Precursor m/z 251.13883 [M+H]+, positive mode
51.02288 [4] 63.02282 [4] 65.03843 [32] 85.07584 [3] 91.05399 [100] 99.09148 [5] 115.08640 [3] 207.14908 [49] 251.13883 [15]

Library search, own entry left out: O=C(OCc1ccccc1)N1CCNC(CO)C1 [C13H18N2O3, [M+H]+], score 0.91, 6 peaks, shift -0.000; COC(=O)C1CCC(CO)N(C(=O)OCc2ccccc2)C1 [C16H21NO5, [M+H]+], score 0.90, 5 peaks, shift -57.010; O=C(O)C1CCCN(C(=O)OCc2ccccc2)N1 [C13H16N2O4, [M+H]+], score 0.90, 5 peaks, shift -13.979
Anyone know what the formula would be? C13H18N2O3
What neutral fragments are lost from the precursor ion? CO2 (carbon dioxide) to 207.14908
Compound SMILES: O=C(OCc1ccccc1)N1CCNCC1CO
Instrument: Orbitrap ID-X, MSn scans merged into one pseudo-MS2
Energy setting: stepped or merged NCE 15/20/40/60
